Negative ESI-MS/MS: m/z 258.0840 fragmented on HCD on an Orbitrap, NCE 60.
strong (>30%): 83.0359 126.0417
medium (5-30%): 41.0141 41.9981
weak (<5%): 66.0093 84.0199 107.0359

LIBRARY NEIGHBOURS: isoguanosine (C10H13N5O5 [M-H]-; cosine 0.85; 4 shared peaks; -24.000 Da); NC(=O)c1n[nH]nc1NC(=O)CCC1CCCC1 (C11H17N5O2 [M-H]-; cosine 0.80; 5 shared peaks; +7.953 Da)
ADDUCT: [M-H]-
NEUTRAL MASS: 259.0917
FORMULA: C8H13N5O5
PRECURSOR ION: C8H12N5O5-
FRAGMENTS: 126.0417 C3H4N5O-, 83.0359 C2H3N4-, 41.9981 CNO-
NAME: 6-Amino-5-azacytidine
SMILES: Nc1nc(N)n(C2OC(CO)C(O)C2O)c(=O)n1
